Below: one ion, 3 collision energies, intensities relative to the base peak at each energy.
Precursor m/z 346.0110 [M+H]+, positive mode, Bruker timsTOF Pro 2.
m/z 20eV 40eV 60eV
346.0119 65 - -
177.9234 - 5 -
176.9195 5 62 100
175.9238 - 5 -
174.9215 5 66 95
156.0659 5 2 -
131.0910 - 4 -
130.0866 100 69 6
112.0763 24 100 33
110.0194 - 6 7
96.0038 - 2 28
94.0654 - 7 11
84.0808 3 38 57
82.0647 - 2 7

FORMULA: C13H16BrNO3S
SMILES: c1(CCC(=O)N2CCC(C(=O)O)CC2)cc(Br)cs1
